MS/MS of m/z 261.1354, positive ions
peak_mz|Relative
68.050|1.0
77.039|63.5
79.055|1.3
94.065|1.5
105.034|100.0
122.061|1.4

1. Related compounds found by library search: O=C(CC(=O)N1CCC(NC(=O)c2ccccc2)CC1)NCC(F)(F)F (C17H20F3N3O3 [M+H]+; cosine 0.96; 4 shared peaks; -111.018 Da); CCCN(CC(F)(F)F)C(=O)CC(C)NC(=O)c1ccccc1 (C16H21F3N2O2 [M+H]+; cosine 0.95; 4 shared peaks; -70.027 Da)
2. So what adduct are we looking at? [M+H]+
3. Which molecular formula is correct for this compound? C13H16N4O2
4. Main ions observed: 105.034 C7H5O+; 77.039 C6H5+
5. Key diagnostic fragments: 105.034 = benzoyl; 77.039 = phenyl
6. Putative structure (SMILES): CC(O)Cn1cc(CNC(=O)c2ccccc2)nn1
7. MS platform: Bruker timsTOF Pro 2
8. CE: 40 eV
9. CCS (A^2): 162.6
